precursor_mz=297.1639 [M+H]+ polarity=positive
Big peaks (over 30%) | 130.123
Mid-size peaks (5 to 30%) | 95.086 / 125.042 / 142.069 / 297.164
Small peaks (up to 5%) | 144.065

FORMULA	C15H24N2O2S
PRECURSOR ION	C15H25N2O2S+
RDBE	5
GROUPS	alcohol, urea, thiophene
SMILES	C(c1ccsc1)C(C)NC(=O)NC1CCCCC1CO
INSTRUMENT	Bruker timsTOF Pro 2
COLLISION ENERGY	20 eV
CCS	167.2
